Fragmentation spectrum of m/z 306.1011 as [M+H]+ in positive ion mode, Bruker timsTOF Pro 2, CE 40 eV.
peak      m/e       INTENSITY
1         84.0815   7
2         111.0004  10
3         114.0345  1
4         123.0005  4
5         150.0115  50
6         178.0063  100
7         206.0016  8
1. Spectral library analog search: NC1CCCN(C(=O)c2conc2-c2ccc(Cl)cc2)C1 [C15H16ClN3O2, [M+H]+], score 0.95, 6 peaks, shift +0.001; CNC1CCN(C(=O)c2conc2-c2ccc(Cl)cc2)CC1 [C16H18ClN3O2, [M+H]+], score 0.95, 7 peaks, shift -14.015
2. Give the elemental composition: C15H16ClN3O2
3. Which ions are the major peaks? 178.0063 C9H5ClNO+; 150.0115 C8H5ClN+; 111.0004 C6H4Cl+
4. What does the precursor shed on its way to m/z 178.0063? C6H12N2O
5. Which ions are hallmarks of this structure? 84.0815 = tetrahydropyridinium (piperidine type)
6. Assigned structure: NC1CCN(C(=O)c2conc2-c2ccc(Cl)cc2)CC1
7. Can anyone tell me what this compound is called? 1-[3-(4-chlorophenyl)-1,2-oxazole-4-carbonyl]piperidin-4-amine
